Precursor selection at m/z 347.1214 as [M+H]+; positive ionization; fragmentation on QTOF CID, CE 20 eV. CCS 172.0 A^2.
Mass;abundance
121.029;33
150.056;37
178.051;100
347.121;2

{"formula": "C18H16F2N2O3", "precursor_ion": "C18H17F2N2O3+", "fragments": "178.051 C9H8NO3+", "smiles": "NC(=O)COc1ccccc1C(=O)N1CCCc2c(F)ccc(F)c21"}
